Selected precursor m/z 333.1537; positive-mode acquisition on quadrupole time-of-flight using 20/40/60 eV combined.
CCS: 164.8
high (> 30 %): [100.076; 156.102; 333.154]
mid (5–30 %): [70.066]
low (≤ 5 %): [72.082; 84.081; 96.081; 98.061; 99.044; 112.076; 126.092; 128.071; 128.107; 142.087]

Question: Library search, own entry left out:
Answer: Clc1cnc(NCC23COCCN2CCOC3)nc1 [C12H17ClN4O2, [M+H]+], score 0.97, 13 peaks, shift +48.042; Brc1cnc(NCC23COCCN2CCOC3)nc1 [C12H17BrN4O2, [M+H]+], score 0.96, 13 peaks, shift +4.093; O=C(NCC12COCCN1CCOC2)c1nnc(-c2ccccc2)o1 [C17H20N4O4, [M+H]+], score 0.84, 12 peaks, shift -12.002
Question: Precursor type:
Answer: [M+H]+
Question: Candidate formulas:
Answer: C14H19F3N4O2 (+1.2 ppm), C17H26F2S2 (+6.1 ppm), C20H17FN4 (+8.1 ppm); 51 CHNOPSFCl formulas within 10 ppm
Question: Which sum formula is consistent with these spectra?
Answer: C14H19F3N4O2
Question: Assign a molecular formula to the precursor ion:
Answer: C14H20F3N4O2+
Question: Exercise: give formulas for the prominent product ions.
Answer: 156.102 C8H14NO2+; 100.076 C5H10NO+; 70.066 C4H8N+
Question: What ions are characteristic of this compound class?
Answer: 100.076 = methylene-morpholinium
Question: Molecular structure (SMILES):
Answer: FC(F)(F)c1cc(C)nc(NCC23COCCN2CCOC3)n1
